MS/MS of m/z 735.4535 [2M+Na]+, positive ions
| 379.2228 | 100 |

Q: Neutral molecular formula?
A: C19H28N6O
Q: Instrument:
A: Bruker timsTOF Pro 2
Q: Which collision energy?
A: 20/40/60 eV combined
Q: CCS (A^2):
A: 288.6
